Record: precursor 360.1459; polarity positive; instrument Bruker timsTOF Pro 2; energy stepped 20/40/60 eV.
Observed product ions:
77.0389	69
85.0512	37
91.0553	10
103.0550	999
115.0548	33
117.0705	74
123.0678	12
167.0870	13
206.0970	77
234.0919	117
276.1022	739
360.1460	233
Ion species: [M+H]+. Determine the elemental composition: C20H17N5O2. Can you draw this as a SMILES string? c1ccccc1-c1oc(CCC(=O)Nc2nnc[nH]2)nc1-c1ccccc1.
